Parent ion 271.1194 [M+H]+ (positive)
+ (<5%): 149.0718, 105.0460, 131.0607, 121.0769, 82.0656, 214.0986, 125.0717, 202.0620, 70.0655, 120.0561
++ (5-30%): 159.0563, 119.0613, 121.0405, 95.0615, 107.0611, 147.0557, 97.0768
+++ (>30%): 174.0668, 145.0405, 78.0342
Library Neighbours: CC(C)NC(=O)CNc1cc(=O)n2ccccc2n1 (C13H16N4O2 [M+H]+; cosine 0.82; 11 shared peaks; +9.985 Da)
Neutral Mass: 270.1117
Formula: C14H14N4O2
Smiles: O=C1CN(c2cc(=O)n3ccccc3n2)CC2(CC2)N1
Instrument: Bruker timsTOF Pro 2
Collision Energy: 40 eV
Ccs: 163.0
